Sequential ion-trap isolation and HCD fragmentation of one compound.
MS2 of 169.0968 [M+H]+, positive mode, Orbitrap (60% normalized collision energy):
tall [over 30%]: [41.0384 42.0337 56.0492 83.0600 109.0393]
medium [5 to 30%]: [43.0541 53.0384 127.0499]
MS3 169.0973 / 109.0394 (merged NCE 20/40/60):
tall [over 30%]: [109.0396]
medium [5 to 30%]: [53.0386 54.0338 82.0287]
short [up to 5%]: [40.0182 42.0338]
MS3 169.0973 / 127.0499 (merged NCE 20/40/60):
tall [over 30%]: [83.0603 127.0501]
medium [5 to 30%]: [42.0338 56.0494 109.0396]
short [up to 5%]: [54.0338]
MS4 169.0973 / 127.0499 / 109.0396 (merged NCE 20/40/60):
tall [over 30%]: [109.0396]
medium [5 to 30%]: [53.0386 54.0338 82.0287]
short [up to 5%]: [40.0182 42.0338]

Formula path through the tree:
C8H13N2O2+, minus C3H8O gives C5H5N2O+
C8H13N2O2+, minus C3H6 gives C5H7N2O2+, minus H2O gives C5H5N2O+
Top-ranked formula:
C8H12N2O2
Structure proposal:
Cc1nn(C(C)C)cc1C(=O)O
